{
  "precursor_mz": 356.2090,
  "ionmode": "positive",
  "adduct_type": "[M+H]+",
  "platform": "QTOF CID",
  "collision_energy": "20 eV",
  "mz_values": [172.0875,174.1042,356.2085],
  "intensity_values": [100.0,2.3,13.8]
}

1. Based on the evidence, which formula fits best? C19H25N5O2
2. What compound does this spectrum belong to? 1-{[1-methyl-3-(pyridin-4-yl)-1H-pyrazol-4-yl]methyl}-4-(oxolane-2-carbonyl)piperazine
3. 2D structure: O=C(C1CCCO1)N1CCN(Cc2cn(C)nc2-c2ccncc2)CC1
